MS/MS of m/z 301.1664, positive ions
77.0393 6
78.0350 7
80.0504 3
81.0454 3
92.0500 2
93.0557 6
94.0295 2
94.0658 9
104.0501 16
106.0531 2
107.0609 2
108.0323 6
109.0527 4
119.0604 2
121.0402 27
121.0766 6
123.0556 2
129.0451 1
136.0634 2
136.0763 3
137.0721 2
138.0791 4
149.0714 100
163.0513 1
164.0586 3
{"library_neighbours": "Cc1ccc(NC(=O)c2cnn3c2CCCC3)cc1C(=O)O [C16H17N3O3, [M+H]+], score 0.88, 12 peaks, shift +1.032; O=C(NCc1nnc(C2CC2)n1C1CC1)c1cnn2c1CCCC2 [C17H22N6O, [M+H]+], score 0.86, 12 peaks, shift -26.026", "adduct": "[M+H]+", "candidate_formulas": "C11H23F3N4S (-1.4 ppm), C10H26Cl2N6 (-1.6 ppm), C16H20N4O2 (+1.7 ppm), C9H25N4O5P (+9.6 ppm); 26 CHNOPSFCl formulas within 10 ppm", "formula": "C16H20N4O2", "fragments": "149.0714 C8H9N2O+, 121.0402 C6H5N2O+, 104.0501 C7H6N+, 94.0658 C6H8N+, 78.0350 C5H4N+", "smiles": "CCc1nc(OC)ccc1NC(=O)c1cnn2c1CCCC2", "instrument": "Bruker timsTOF Pro 2", "collision_energy": "60 eV", "ccs": "177.6"}
